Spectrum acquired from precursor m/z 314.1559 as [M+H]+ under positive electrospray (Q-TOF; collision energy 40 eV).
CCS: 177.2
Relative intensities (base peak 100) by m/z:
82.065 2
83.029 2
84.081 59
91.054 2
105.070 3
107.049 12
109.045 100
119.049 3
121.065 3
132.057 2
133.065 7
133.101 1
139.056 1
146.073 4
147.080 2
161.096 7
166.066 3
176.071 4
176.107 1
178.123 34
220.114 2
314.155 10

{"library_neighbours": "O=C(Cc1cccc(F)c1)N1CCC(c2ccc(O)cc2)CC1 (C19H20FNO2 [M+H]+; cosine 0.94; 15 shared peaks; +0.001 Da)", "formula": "C19H20FNO2", "diagnostic_ions": "109.045 = fluorobenzyl; 84.081 = tetrahydropyridinium (piperidine type)", "smiles": "O=C(Cc1ccccc1F)N1CCC(c2ccc(O)cc2)CC1"}
